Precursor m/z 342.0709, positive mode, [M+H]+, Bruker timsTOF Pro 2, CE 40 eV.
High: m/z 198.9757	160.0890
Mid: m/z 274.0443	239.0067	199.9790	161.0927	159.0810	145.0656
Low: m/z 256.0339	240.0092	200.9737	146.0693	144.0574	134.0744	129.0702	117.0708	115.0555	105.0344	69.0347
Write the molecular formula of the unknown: C15H20BrNO3
Q: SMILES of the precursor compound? COc1ccc(CC(CO)CNC(=O)C2CC2)cc1Br
